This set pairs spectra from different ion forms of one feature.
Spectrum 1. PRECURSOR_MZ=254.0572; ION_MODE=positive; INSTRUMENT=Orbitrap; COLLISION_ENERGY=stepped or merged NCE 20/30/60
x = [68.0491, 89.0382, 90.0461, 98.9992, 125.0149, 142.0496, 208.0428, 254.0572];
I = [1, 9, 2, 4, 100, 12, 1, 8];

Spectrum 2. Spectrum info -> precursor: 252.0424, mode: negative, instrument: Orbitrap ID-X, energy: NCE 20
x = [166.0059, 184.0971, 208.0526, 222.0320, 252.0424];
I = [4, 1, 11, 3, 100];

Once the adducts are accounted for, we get 253.0499 from 254.0572 as [M+H]+, 253.0497 from 252.0424 as [M-H]-.
- Proposed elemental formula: C12H12ClNO3
- Main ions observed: from the [M-H]- precursor, 222.0320 C11H9ClNO2-, 208.0526 C11H11ClNO-, 166.0059 C8H5ClNO-
- Proposed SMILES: O=C(O)C1CC(=O)N(Cc2ccccc2Cl)C1
